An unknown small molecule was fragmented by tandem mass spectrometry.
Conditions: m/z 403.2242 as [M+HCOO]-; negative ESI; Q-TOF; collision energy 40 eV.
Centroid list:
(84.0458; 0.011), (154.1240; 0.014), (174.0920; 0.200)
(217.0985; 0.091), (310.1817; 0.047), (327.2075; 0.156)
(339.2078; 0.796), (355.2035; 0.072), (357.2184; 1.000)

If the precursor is [M+HCOO]-, then M = 403.2242 - 44.9982 = 358.2260 Da.
Elemental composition C21H30N2O3 (+1.0 ppm, RDBE 8), picked from 29 formulas within 10 ppm.
So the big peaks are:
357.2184 C21H29N2O3-, loss of formic acid from the adduct (CH2O2)
339.2078 C21H27N2O2-, loss of CH4O3
327.2075 C20H27N2O2-, loss of C2H4O3
310.1817 C20H24NO2-, loss of C2H7NO3
217.0985 C12H13N2O2-, loss of C10H18O3
174.0920 C11H12NO-, loss of C11H19NO4
Taken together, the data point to O=C(NCC1(CCO)CCCCC1)c1cccc(CN2CCCC2=O)c1 (C21H30N2O3).
